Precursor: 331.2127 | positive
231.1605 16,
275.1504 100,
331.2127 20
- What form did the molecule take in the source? [M+H]+
- Composition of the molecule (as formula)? C18H26N4O2
- Peak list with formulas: 275.1504 C14H19N4O2+; 231.1605 C13H19N4+
- Which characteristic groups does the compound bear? carbamate, pyrrolidine
- Connectivity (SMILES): CC(C)(C)OC(=O)N1CC2CN(c3cc4c(nn3)CCC4)CC2C1
- Which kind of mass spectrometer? Orbitrap ID-X
- CE: NCE 20%
